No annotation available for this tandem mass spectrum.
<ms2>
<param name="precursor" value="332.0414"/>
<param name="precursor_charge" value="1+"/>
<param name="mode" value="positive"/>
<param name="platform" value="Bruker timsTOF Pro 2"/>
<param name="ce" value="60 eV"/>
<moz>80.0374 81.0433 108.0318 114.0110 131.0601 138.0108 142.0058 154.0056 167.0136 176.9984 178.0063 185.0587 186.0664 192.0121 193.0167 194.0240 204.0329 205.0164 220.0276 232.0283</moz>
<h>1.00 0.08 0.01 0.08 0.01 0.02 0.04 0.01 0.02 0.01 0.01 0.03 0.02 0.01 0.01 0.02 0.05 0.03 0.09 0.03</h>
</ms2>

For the [M+H]+ case the neutral comes to 332.0414 - 1.0073 = 331.0341 Da.
formula_candidates=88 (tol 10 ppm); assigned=C13H9ClF3N3O2; error=+1.8 ppm; rdbe=9
Can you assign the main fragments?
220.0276 C10H7ClN3O+, loss of C3H3F3O
204.0329 C10H7ClN3+, loss of C3H3F3O2
142.0058 C6H5ClNO+, loss of C7H5F3N2O
80.0374 C4H4N2+, loss of C9H6ClF3NO2
Matched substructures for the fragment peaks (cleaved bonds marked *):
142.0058 *Nc1ccc(Cl)cc1O*
80.0374 *c1ccnnc1
Best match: N-[4-chloro-2-(2,2,2-trifluoroethoxy)phenyl]pyridazine-4-carboxamide (C13H9ClF3N3O2), SMILES O=C(Nc1ccc(Cl)cc1OCC(F)(F)F)c1ccnnc1
